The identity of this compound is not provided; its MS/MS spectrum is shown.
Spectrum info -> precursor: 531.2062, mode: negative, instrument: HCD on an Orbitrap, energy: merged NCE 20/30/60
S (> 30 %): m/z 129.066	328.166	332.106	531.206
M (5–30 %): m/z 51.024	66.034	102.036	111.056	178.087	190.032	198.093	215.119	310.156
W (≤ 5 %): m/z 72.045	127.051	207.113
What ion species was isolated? [M-H]-. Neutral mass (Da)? 532.2156. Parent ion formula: C26H32FN4O5S-. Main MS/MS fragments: 328.166 C18H22N3O3-, 178.087 C10H12NO2-, 129.066 C5H9N2O2-. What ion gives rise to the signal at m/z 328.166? C18H22N3O3-. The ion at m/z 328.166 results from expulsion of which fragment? C8H10FNO2S. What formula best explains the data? C26H33FN4O5S. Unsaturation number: 12. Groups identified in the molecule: amide, phenol, alcohol, benzene ring, pyrrolidine, thiazole. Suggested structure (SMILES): Cc1ncsc1-c1ccc(CNC(=O)C2CC(O)CN2C(=O)C(NC(=O)C2(F)CC2)C(C)(C)C)c(O)c1.
